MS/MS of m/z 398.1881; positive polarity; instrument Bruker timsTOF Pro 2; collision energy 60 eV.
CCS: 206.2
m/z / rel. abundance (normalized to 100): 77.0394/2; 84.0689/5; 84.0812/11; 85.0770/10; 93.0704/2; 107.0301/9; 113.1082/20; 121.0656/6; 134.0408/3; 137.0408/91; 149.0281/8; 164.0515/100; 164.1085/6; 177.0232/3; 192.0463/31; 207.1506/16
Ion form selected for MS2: [M+H]+
What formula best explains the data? C22H24FN3O3
Functional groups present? amide, methoxy, tertiary amine, benzene ring, indole, piperazine, aryl fluoride
Structural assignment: COc1ccc(F)c2[nH]c(C(=O)N3CCN(CCOc4ccccc4)CC3)cc12
